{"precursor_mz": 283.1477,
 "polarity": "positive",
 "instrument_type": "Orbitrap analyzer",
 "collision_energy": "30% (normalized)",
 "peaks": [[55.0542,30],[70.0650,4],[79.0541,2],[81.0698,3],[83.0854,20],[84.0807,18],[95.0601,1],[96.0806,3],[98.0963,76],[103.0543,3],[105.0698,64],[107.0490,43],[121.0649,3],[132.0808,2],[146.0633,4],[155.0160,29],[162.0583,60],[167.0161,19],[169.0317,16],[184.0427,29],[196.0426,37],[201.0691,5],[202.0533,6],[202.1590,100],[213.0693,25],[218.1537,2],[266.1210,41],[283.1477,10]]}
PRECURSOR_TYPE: [M+H]+
Exact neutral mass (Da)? 282.1402
Precursor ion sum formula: C14H23N2O2S+
Peak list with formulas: 266.1210 C14H20NO2S+; 196.0426 C9H10NO2S+; 184.0427 C8H10NO2S+; 162.0583 C6H12NO2S+; 155.0160 C7H7O2S+; 105.0698 C8H9+; 98.0963 C6H12N+; 55.0542 C4H7+
Proposed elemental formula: C14H22N2O2S
Structure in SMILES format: CC1CCCCN1S(=O)(=O)c1ccc(CCN)cc1
